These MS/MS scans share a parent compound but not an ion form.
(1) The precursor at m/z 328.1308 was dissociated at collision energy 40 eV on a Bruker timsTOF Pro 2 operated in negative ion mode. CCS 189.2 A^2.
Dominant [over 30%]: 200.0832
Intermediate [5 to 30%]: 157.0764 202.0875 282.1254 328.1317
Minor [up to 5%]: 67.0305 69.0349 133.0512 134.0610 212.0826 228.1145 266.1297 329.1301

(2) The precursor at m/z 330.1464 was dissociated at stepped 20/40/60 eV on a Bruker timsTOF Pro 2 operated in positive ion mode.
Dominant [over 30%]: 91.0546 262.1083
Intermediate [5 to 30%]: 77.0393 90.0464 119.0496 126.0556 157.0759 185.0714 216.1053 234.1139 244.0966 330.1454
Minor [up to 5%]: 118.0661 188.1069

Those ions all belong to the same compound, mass 329.1381 from 328.1308 as [M-H]-, 329.1391 from 330.1464 as [M+H]+.
What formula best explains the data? C17H19N3O4. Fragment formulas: from the [M+H]+ precursor, 262.1083 C14H16NO4+, 234.1139 C13H16NO3+, 185.0714 C11H9N2O+, 157.0759 C10H9N2+, 91.0546 C7H7+. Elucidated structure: O=C(c1ccc(Cn2cccn2)cc1)N1CCC(O)(C(=O)O)CC1. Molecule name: 4-hydroxy-1-{4-[(1H-pyrazol-1-yl)methyl]benzoyl}piperidine-4-carboxylic acid.
